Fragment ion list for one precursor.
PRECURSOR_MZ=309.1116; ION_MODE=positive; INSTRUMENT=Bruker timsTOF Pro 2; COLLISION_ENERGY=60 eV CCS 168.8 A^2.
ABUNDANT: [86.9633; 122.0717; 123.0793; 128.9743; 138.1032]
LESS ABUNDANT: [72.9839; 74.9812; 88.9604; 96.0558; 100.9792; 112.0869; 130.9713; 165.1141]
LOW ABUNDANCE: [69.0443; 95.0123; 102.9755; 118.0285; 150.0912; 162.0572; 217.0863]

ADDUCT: [M+H]+
NEUTRAL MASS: 308.1040
PRECURSOR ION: C14H18ClN4O2+
FRAGMENTS: 165.1141 C8H13N4+; 138.1032 C7H12N3+; 128.9743 C5H2ClO2+; 122.0717 C6H8N3+; 96.0558 C4H6N3+
FORMULA: C14H17ClN4O2
RDBE: 8
SMILES: CC(C)c1nnc2n1CCN(C(=O)c1ccoc1Cl)C2C
